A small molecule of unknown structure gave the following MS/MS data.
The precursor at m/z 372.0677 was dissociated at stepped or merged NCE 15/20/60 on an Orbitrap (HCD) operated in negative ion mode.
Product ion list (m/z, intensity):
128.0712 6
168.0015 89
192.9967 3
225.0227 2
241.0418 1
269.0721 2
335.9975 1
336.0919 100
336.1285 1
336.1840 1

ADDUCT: [M+Cl]-
NEUTRAL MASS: 337.0993
PRECURSOR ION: C16H17Cl2FN3O2-
FRAGMENTS: 336.0919 C16H16ClFN3O2-; 168.0015 C8H4ClFN-
NEUTRAL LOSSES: ClH (hydrogen chloride) to 336.0919
FORMULA: C16H17ClFN3O2
RDBE: 9
GROUPS: amide; benzene ring; indole; piperidine; aryl fluoride; aryl chloride
SMILES: CNC(=O)C1CCCCN1C(=O)c1[nH]c2ccc(F)cc2c1Cl
